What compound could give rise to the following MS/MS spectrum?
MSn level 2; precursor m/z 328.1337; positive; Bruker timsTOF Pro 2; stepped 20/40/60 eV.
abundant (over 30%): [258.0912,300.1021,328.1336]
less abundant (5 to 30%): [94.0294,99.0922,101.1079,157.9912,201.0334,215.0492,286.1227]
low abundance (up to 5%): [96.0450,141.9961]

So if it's [M+H]+, the molecule itself is 328.1337 - 1.0073 = 327.1264 Da.
10 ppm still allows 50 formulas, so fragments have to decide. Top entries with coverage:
C12H15F2N7O2 +2.7 ppm, 92%
C14H21N3O4S +3.5 ppm, 100%
C12H23F2N3OS2 +4.2 ppm, 96%
The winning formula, C14H21N3O4S, shows a +3.5 ppm deviation and RDBE 6.
Fragment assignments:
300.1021 C12H18N3O4S+, loss of ethylene (C2H4)
286.1227 C12H20N3O3S+, loss of ketene (C2H2O)
258.0912 C10H16N3O3S+, loss of C4H6O
215.0492 C8H11N2O3S+, loss of C6H11NO
201.0334 C7H9N2O3S+, loss of C7H13NO
157.9912 C5H4NO3S+, loss of C9H18N2O
101.1079 C5H13N2+, loss of C9H9NO4S
99.0922 C5H11N2+, loss of C9H11NO4S
94.0294 C5H4NO+, loss of C9H18N2O3S
Product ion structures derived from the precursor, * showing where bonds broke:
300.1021 *Oc1ccncc1S(=O)(=O)N1CCCN(C(C)=O)CC1
286.1227 *N1CCCN(S(=O)(=O)c2cnccc2OCC)CC1
258.0912 *Oc1ccncc1S(=O)(=O)N1CCCN(*)CC1
201.0334 *N(*)S(=O)(=O)c1cnccc1OCC
All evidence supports C14H21N3O4S with the connectivity CCOc1ccncc1S(=O)(=O)N1CCCN(C(C)=O)CC1.
